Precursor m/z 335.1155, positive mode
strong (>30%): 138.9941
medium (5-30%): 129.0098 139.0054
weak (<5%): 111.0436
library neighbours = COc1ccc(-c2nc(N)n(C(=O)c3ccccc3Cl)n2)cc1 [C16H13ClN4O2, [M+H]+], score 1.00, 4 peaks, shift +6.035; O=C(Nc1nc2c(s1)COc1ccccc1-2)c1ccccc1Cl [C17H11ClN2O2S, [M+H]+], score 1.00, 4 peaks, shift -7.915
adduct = [M+H]+
formula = C17H19ClN2O3
precursor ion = C17H20ClN2O3+
fragments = 139.0054 C6H4ClN2+; 138.9941 C7H4ClO+
name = 2-chloro-N-(1,8,8-trimethyl-2,4-dioxo-3-azabicyclo[3.2.1]oct-3-yl)benzamide
smiles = CC12CCC(C(=O)N(NC(=O)c3ccccc3Cl)C1=O)C2(C)C
instrument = Orbitrap ID-X
collision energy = NCE 60%
